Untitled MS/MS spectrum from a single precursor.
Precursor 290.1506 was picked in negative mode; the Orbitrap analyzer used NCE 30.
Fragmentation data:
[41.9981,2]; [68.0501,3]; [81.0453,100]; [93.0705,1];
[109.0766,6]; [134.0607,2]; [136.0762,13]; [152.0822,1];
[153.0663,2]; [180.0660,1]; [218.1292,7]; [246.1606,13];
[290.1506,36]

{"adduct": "[M-H]-", "neutral_mass": "291.1583", "precursor_ion": "C15H20N3O3-", "neutral_losses": "CO2 (carbon dioxide) to 246.1606", "diagnostic_ions": "41.9981 = cyanate", "formula": "C15H21N3O3", "rdbe": "7", "smiles": "CCn1nc(C)cc1C(=O)N1CCC2(CC1)CC2C(=O)O"}
